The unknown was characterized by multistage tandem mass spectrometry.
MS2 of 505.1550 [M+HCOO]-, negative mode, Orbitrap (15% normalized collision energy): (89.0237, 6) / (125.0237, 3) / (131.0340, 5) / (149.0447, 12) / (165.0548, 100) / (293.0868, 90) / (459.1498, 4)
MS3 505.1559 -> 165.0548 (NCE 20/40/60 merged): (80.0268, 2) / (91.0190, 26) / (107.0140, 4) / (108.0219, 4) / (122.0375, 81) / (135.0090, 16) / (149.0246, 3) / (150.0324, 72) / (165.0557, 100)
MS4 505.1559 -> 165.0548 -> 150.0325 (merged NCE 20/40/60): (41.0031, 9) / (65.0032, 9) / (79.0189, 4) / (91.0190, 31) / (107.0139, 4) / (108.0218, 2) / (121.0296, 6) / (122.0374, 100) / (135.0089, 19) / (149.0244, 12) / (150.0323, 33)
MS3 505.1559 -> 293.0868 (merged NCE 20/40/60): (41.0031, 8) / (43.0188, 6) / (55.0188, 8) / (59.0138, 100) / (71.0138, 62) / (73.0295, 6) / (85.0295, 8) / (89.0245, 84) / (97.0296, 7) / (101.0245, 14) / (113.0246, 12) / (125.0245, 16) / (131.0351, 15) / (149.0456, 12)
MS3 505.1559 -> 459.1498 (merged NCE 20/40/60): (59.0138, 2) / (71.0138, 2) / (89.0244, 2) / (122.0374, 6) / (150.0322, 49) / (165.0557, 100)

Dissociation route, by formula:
C21H29O14- -(C12H20O11)-> C9H9O3- -(CH3)-> C8H6O3-
C21H29O14- -(C10H12O5)-> C11H17O9-
C21H29O14- -(CH2O2)-> C20H27O12-
{"formula": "C20H28O12", "name": "Paeonolide", "smiles": "COc1ccc(C(C)=O)c(OC2OC(COC3OCC(O)C(O)C3O)C(O)C(O)C2O)c1"}
